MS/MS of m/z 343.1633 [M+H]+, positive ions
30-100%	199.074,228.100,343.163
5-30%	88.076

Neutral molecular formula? C17H21F3N2O2. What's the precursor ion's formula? C17H22F3N2O2+. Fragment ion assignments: 228.100 C12H13F3N+, 199.074 C11H10F3+, 88.076 C4H10NO+. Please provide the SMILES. O=C(CNC(c1cccc(C(F)(F)F)c1)C1CC1)N1CCOCC1. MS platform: Bruker timsTOF Pro 2. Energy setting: 20 eV. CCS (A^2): 188.2.
